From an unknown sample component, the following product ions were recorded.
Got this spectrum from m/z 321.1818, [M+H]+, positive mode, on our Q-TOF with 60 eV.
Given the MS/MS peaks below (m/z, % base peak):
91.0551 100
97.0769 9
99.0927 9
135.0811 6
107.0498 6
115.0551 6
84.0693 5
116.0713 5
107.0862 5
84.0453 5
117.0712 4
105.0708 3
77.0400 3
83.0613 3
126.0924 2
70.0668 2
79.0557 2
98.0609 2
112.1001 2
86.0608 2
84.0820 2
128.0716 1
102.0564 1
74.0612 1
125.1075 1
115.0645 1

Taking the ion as [M+H]+, the neutral mass is 321.1818 - 1.0073 = 320.1745 Da.
27 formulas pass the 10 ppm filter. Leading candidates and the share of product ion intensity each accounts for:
C10H24N8O2S +0.7 ppm, 93%
C17H24N2O4 +2.9 ppm, 99%
C15H21FN6O -4.9 ppm, 94%
Under C17H24N2O4, m/z 116.0713 reads as C5H10NO2+; under C15H21FN6O it has no valid formula.
Taking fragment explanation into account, C17H24N2O4 ranks highest (+2.9 ppm; RDBE 7).
Explained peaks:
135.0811 C9H11O+, loss of C8H14N2O3
115.0551 C9H7+, loss of C8H18N2O4
107.0498 C7H7O+, loss of C10H18N2O3
99.0927 C5H11N2+, loss of C12H14O4
97.0769 C5H9N2+, loss of C12H16O4
91.0551 C7H7+, loss of C10H18N2O4
84.0693 C4H8N2+, loss of C13H17O4
For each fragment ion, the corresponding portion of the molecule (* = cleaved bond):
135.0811 *C(C)Oc1ccccc1C
107.0498 *Oc1ccccc1C
99.0927 *CN1CCN(*)CC1
97.0769 *CN1CCN(*)CC1
Answer: 3-{4-[2-(2-methylphenoxy)propanoyl]piperazin-1-yl}propanoic acid; C17H24N2O4; C1CN(CCC(=O)O)CCN1C(=O)C(C)Oc1ccccc1C
